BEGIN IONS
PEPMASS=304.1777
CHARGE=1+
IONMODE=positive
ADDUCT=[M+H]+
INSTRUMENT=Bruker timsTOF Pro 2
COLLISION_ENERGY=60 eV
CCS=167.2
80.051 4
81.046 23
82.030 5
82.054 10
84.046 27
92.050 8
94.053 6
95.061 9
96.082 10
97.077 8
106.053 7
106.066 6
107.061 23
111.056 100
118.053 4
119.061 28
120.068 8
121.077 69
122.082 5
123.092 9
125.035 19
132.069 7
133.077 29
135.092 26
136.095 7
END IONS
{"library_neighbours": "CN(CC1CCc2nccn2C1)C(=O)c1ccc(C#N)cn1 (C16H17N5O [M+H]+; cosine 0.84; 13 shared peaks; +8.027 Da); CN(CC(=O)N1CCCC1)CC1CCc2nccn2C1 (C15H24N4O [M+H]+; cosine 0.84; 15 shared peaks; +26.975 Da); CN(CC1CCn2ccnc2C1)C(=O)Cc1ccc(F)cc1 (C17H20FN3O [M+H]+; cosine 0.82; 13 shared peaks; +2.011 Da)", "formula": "C15H21N5O2", "smiles": "Cc1cc(NC(=O)CN(C)CC2CCc3nccn3C2)no1"}
